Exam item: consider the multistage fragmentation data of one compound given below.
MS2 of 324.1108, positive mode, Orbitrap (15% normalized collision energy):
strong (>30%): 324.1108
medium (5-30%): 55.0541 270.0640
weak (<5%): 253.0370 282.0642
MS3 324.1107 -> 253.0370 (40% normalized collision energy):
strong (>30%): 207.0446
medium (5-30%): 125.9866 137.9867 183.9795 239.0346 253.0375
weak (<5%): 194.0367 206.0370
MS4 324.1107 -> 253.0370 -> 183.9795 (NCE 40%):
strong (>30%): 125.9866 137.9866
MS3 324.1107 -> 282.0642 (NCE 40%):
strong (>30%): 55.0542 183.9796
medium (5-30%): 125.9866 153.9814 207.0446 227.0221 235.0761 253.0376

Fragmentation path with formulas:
C15H19ClN3O3+ -(C4H9N)-> C11H10ClN2O3+ -(C4H7N)-> C7H3ClNO3+
C15H19ClN3O3+ -(C3H6)-> C12H13ClN3O3+
Q: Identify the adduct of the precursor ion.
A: [M+H]+
Q: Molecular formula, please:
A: C15H18ClN3O3
Q: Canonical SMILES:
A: O=C(c1ccc([N+](=O)[O-])cc1Cl)N1CCN(CC2CC2)CC1
